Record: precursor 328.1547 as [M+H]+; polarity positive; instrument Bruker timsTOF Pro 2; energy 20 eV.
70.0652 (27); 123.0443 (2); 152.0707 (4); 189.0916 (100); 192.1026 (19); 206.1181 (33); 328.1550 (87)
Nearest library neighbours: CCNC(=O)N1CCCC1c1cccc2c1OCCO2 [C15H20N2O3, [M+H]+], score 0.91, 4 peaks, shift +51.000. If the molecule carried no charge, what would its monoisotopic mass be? 327.1471. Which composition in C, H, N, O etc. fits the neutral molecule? C19H21NO4. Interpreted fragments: 206.1181 C12H16NO2+, 192.1026 C11H14NO2+, 189.0916 C12H13O2+, 152.0707 C8H10NO2+, 70.0652 C4H8N+. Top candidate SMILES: c1ccoc1CCC(=O)N1CCCC1c1ccc2c(c1)OCCO2.
